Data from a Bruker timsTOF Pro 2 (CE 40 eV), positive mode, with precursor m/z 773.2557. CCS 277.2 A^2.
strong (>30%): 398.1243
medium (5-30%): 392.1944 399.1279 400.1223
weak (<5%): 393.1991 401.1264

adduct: [2M+Na]+
formula: C19H22ClN3O3
